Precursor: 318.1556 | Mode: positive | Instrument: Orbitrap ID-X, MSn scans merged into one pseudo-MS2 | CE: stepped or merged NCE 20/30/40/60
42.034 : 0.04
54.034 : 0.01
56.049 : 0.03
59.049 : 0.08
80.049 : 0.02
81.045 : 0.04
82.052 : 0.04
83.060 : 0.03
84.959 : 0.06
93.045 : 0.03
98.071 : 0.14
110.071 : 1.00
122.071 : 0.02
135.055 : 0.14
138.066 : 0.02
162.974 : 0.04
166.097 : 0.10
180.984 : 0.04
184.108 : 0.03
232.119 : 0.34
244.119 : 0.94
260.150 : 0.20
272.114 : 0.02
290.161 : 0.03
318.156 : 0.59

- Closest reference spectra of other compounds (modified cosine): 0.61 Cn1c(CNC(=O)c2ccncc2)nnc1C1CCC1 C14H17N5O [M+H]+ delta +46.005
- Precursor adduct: [M+H]+
- MolecularFormula: C15H19N5O3
- Major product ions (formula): 244.119 C12H14N5O+; 232.119 C11H14N5O+; 110.071 C5H8N3+
- Unsaturation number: 9
- Which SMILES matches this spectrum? CCOCC(=O)Nc1cc(C)nn1-c1nc(=O)c2c([nH]1)CCC2
